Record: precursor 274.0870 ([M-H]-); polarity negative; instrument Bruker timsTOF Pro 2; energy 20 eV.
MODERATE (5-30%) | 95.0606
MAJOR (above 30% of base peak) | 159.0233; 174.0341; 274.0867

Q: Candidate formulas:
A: C10H17N3O4S (+1.1 ppm), C10H15ClFN5O (-2.3 ppm), C8H19FNO6P (+3.2 ppm), C13H16F3NS (-4.6 ppm), C12H18ClNO4 (+6.7 ppm); 35 CHNOPSFCl formulas within 10 ppm
Q: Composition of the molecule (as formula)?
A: C10H17N3O4S
Q: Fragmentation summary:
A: 174.0341 C5H8N3O2S-, 159.0233 C5H7N2O2S-, 95.0606 C5H7N2-
Q: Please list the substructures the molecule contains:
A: carboxylic acid; sulfonamide; pyrazole
Q: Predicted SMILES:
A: Cc1cnn(C)c1S(=O)(=O)NC(C(=O)O)C(C)C
